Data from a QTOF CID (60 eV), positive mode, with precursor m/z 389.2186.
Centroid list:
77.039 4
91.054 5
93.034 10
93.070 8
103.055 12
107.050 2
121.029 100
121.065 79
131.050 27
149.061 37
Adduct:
[M+H]+
Which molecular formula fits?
C20H28N4O4
Identify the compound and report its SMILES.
CCOc1ccccc1C(=O)N1CCCC1C(=O)N1CCN(CC(N)=O)CC1
